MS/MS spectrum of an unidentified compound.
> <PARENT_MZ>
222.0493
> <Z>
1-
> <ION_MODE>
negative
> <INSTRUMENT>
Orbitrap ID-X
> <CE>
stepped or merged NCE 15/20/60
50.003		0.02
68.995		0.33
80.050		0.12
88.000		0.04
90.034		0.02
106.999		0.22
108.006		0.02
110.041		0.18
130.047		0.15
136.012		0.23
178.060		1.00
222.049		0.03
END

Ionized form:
[M-H]-
Uncharged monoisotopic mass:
223.0569
Which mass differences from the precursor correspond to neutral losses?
CO2 (carbon dioxide) to 178.060
Assigned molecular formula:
C7H8F3N3O2
Candidate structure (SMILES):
CC(C)n1nnc(C(=O)O)c1C(F)(F)F
